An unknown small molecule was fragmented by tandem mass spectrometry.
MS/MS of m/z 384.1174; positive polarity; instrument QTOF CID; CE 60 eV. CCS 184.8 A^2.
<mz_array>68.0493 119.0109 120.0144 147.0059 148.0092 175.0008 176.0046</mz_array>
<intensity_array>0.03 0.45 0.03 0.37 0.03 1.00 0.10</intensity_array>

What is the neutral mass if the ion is [M+H]+? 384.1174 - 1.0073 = 383.1101 Da.
Formula: C17H16F3N3O4, +2.2 ppm, RDBE 10 (one of 134 candidates at 10 ppm).
Assigned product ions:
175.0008 C7H2F3O2+, loss of C10H15N3O2
147.0059 C6H2F3O+, loss of C11H15N3O3
119.0109 C5H2F3+, loss of C12H15N3O4
Cleavage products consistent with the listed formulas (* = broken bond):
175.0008 *C(=O)c1cc(F)c(F)c(O)c1F
147.0059 *c1cc(F)c(F)c(O)c1F
Our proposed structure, COC1CC(c2nc(C3CC3)no2)N(C(=O)c2cc(F)c(F)c(O)c2F)C1, matches the formula C17H16F3N3O4.
